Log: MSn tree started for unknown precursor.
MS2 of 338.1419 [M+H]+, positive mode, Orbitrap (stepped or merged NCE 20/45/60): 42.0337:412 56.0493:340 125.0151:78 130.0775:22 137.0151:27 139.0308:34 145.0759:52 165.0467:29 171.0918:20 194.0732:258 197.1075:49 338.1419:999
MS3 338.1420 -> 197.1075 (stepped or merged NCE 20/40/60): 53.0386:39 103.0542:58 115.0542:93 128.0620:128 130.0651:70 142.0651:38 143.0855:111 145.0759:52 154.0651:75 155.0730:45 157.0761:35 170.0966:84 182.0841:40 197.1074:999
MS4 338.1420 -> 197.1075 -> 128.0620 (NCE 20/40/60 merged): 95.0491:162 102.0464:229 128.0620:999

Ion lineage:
C20H21ClN3+ -(C7H8ClN)-> C13H13N2+ -(C3H5N2)-> C10H8+
Formula	C20H20ClN3
Smiles	Clc1ccc(C2(c3ccc(-c4cn[nH]c4)cc3)CCNCC2)cc1
